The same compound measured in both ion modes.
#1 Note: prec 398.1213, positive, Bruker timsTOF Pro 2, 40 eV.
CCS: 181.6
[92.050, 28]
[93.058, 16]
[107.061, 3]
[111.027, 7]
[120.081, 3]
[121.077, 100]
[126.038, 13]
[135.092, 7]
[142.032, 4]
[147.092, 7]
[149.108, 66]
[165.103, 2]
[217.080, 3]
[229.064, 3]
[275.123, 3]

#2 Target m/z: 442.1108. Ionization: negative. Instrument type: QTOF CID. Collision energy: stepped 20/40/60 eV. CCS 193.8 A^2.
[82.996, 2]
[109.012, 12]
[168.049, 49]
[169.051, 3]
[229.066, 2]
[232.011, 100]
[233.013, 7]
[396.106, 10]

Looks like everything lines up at 397.1140 from 398.1213 as [M+H]+; 397.1126 from 442.1108 as [M+HCOO]- neutral.
- Candidate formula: C17H23N3O4S2
- Identify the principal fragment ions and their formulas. from the [M+HCOO]- precursor, 396.106 C17H22N3O4S2-; 232.011 C8H10NO3S2-; 168.049 C8H10NOS-; 109.012 C6H5S-
- Structure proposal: CC(=O)NC(C)c1ccc(S(=O)(=O)N(CCCO)Cc2ccccn2)s1
